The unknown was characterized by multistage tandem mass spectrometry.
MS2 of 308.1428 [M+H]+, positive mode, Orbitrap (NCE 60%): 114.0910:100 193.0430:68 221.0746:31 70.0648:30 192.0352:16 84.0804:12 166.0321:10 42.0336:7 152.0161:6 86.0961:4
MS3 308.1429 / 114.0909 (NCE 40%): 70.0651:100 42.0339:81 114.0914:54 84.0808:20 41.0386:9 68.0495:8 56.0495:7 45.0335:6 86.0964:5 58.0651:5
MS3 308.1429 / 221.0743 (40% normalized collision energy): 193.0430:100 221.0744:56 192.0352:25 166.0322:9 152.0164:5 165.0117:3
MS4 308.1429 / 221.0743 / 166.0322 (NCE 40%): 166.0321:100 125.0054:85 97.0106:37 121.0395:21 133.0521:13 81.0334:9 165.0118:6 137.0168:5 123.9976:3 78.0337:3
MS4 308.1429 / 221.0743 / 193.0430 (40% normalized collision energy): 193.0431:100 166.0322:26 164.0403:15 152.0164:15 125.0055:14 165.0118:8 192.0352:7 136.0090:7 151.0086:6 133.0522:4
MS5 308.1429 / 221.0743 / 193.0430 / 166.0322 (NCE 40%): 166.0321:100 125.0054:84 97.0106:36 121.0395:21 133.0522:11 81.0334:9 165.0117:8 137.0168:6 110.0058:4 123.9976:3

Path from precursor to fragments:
C15H22N3O2S+, minus C9H10N2OS gives C6H12NO+
C15H22N3O2S+, minus C4H9NO gives C11H13N2OS+, minus C3H5N gives C8H8NOS+
C15H22N3O2S+, minus C4H9NO gives C11H13N2OS+, minus C2H4 gives C9H9N2OS+, minus CHN gives C8H8NOS+
1. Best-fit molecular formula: C15H21N3O2S
2. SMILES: c1(NCCN2CCOCC2)nc2ccc(OCC)cc2s1
